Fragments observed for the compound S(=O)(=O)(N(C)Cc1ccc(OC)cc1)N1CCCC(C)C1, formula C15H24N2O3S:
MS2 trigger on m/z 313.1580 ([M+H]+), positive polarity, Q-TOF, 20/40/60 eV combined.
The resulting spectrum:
# BIG PEAKS (over 30%)
121.065 [C8H9O+]
# MID-SIZE PEAKS (5 to 30%)
77.039 [C6H5+], 91.055 [C7H7+]
# SMALL PEAKS (up to 5%)
78.046 [C6H6+], 205.101 [C8H17N2O2S+]
CCS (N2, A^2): 162.2
